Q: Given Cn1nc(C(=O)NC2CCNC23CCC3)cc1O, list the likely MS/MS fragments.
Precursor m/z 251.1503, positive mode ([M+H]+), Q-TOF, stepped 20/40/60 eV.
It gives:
82.065	19
98.096	8
110.097	70
125.035	100
142.062	11
222.124	16
234.124	12
251.151	100
Collision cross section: 159.4
